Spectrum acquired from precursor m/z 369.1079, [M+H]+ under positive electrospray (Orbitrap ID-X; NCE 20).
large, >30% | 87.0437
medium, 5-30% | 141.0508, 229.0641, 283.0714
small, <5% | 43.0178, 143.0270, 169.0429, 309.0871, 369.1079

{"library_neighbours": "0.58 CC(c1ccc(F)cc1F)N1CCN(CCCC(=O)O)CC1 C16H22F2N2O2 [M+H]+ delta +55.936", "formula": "C17H18F2N2O3S", "groups": "amide, benzene ring, thiazole, aryl fluoride", "smiles": "CC(c1cc(F)ccc1F)N(C)C(=O)c1cnc(C2(C)OCCO2)s1"}
